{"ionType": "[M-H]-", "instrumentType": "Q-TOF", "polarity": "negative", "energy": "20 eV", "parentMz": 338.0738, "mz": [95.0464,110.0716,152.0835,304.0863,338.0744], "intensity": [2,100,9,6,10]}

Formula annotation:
C15H18ClN3O2S
Q: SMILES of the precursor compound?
COc1ccc(CSCC(=O)Nc2cc(C)nn2C)cc1Cl
